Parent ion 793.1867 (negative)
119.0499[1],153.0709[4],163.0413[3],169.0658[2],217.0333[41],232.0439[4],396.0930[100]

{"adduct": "[2M-H]-", "formula": "C21H19NO5S", "fragments": "232.0439 C12H10NO2S-; 217.0333 C12H9O2S-; 153.0709 C12H9-", "smiles": "O=C(O)C(Cc1ccc(O)cc1)NS(=O)(=O)c1ccc(-c2ccccc2)cc1", "instrument": "Bruker timsTOF Pro 2", "collision_energy": "20/40/60 eV combined", "ccs": "261.0"}
